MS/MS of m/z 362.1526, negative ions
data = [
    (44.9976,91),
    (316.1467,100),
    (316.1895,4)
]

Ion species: [M+HCOO]-. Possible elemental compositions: C17H20FN3O2 (+1.4 ppm), C12H23F4N3S (-1.5 ppm), C16H25ClFNO2 (-4.4 ppm); 15 CHNOPSFCl formulas within 5 ppm. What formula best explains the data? C17H20FN3O2. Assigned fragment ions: 316.1467 C17H19FN3O2-. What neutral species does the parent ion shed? CH2O2 (formic acid from the adduct) to 316.1467. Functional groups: amide, benzene ring, aryl fluoride. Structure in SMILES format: Cc1noc(C2(NC(=O)Cc3ccc(F)cc3)CCCCC2)n1. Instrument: Orbitrap ID-X. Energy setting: NCE 15%.
